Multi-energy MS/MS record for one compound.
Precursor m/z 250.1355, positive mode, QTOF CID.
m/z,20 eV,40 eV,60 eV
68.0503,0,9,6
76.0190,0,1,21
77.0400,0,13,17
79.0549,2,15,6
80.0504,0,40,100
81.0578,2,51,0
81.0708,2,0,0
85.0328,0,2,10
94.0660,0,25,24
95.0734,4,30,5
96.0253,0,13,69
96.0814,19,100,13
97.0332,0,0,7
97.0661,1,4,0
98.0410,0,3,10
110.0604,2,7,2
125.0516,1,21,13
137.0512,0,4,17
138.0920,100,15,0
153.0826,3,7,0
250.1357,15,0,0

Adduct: [M+H]+
Formula: C13H16FN3O
Smiles: Cc1noc(C)c1C(C)CNc1ccc(F)cn1
